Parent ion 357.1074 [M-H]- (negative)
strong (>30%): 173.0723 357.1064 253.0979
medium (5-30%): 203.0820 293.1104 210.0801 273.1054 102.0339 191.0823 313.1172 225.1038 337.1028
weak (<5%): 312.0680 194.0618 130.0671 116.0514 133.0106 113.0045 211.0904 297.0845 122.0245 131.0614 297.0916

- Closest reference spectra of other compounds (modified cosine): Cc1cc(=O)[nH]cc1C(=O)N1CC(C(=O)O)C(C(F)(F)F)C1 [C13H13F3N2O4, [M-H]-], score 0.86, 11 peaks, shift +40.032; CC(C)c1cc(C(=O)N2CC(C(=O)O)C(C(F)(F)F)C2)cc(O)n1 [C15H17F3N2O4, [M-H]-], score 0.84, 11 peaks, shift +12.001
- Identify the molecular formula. C16H17F3N2O4
- Note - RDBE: 8
- Compound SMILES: CC(=O)NCc1ccc(C(=O)N2CC(C(=O)O)C(C(F)(F)F)C2)cc1
- Instrument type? Bruker timsTOF Pro 2
- CE: stepped 20/40/60 eV
- Collision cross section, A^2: 183.3
